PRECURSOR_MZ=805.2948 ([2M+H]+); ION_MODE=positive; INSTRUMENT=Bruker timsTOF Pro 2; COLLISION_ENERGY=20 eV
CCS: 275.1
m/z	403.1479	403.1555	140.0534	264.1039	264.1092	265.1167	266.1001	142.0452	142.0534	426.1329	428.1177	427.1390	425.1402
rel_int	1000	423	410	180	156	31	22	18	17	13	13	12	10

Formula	C21H26N2O2S2
Fragments	264.1039 C14H18NO2S+; 140.0534 C7H10NS+
Groups	amide, thiophene
Smiles	CCCC(NC(=O)c1csc2c1CCCC2)C(=O)N1CCc2sccc2C1
